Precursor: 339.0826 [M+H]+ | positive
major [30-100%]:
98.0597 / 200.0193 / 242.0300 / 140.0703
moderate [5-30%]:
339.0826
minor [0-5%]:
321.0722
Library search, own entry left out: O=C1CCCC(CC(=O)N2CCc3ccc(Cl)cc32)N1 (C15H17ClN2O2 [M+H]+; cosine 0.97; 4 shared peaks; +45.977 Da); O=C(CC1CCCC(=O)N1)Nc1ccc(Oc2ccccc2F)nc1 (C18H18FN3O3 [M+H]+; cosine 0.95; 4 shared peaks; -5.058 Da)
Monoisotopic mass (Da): 338.0757
Possible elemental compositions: C10H10F4N6O3 (+0.8 ppm), C12H14ClF3N4O2 (-1.2 ppm), C7H20ClFN6O2S2 (-2.5 ppm), C15H15F5OS (-3.1 ppm), C14H18Cl2F2N2O (-3.3 ppm); 54 CHNOPSFCl formulas within 5 ppm
What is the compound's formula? C12H14ClF3N4O2
Structural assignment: O=C(CC1CCCC(=O)N1)Nc1nn(CC(F)(F)F)cc1Cl
Instrument: Orbitrap ID-X
CE: 20% (normalized)
